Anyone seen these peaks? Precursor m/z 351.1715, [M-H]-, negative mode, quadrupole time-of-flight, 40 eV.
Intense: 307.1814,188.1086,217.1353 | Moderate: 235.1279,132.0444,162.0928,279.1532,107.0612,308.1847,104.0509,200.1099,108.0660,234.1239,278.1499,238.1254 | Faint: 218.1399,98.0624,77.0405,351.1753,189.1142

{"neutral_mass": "352.1787", "neutral_losses": "CO2 (carbon dioxide) to 307.1814", "formula": "C21H24N2O3", "rdbe": "11", "groups": "carboxylic acid, amide, tertiary amine, benzene ring, piperidine", "smiles": "O=C(O)c1ccc(CNC(=O)C2CCCN(Cc3ccccc3)C2)cc1"}
